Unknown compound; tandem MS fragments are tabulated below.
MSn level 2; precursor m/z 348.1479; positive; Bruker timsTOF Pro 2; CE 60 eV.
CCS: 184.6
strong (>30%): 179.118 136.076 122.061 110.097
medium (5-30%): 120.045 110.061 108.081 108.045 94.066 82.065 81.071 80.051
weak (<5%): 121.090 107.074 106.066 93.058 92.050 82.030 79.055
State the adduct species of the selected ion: [M+H]+. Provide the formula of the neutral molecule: C18H22ClN3O2. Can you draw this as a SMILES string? O=C(Nc1cccc(Cl)c1C)C(C)N1CCC(c2ncco2)CC1.
